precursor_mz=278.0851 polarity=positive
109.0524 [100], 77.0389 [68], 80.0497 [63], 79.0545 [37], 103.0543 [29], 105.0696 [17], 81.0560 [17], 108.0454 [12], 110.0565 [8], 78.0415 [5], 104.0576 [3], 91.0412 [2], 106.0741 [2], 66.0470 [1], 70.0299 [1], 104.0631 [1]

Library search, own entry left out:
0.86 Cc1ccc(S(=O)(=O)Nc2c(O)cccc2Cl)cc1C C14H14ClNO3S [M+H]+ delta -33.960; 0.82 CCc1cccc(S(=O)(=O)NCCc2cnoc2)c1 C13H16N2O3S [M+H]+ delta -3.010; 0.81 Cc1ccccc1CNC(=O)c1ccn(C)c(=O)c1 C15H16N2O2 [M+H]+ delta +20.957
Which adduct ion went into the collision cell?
[M+H]+
Possible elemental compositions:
C14H15NO3S (+2.0 ppm), C9H10F3N5O2 (-3.0 ppm), C11H13F2NO5 (+5.9 ppm), C7H12FN7O2S (+7.6 ppm), C13H18Cl2FN (-8.0 ppm); 28 CHNOPSFCl formulas within 10 ppm
Elemental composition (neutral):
C14H15NO3S
Fragment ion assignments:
109.0524 C6H7NO+; 80.0497 C5H6N+; 77.0389 C6H5+
Any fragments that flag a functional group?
77.0389 = phenyl
Ring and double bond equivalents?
8
Which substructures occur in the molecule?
phenol, aniline nitrogen, sulfonamide, benzene ring
Inferred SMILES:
Cc1ccc(S(=O)(=O)Nc2ccccc2O)c(C)c1
Which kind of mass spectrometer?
Bruker timsTOF Pro 2
Energy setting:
60 eV
CCS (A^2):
161.5
